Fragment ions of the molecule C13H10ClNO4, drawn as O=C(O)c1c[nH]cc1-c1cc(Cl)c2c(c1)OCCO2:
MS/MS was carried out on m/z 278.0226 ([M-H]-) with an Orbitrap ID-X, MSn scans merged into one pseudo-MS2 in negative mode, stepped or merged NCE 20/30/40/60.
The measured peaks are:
large: m/z 114.035 142.030 204.022 [C11H7ClNO-] 206.001 [C10H5ClNO2-] 234.032 [C12H9ClNO2-]
medium: m/z 160.040 170.024 [C10H4NO2-] 278.022 [C13H9ClNO4-]
